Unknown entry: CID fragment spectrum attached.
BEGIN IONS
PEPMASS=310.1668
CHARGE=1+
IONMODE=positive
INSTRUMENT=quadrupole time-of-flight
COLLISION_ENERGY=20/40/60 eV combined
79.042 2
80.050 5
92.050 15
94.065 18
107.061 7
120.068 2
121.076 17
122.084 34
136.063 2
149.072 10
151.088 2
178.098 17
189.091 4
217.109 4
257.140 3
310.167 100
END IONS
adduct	[M+H]+
formula	C17H19N5O
smiles	CN(C)c1cc(C(=O)N(CCC#N)Cc2cccnc2)ccn1
